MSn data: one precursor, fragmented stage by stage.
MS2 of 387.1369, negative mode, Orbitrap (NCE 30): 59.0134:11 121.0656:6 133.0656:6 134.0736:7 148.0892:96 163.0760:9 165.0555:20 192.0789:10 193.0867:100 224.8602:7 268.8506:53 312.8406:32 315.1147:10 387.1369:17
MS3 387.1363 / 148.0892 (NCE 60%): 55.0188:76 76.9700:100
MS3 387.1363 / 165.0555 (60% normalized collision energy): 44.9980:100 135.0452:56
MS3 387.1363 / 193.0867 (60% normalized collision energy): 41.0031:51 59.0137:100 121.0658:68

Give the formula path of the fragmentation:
C22H24ClO4-, minus C12H12ClO3 gives C10H12O-
C22H24ClO4-, minus C11H11ClO gives C11H13O3-
Question: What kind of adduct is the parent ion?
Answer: [M-H]-
Question: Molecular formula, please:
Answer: C22H25ClO4
Question: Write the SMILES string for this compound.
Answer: Cc1c(CCC(=O)O)ccc(OCc2cc(Cl)cc3c2OC(C)(C)C3)c1C
